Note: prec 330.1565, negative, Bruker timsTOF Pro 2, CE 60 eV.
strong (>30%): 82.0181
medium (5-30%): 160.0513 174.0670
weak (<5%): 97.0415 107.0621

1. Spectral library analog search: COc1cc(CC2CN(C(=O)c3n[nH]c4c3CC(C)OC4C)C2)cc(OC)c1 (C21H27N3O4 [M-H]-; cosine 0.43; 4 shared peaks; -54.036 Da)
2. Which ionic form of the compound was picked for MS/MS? [M-H]-
3. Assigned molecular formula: C16H21N5O3
4. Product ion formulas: 174.0670 C9H8N3O-; 160.0513 C8H6N3O-
5. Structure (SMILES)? CCn1cc(C(=O)NC2COCC2Oc2cn[nH]c2)c(C2CC2)n1
6. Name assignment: 3-cyclopropyl-1-ethyl-N-[(3S,4S)-4-(1H-pyrazol-4-yloxy)oxolan-3-yl]-1H-pyrazole-4-carboxamide
